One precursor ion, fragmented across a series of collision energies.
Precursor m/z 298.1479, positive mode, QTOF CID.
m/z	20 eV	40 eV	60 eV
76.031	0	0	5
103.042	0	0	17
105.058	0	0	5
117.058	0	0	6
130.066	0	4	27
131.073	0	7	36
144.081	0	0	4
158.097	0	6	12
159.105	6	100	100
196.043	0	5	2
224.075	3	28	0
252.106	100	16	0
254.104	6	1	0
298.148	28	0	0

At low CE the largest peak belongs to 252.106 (C13H18NO2S+); by high CE, 159.105 (C11H13N+) is largest.
adduct: [M+H]+
formula: C15H23NO3S
smiles: CCOC1CCCN(c2ccc(S(=O)(=O)CC)cc2)C1
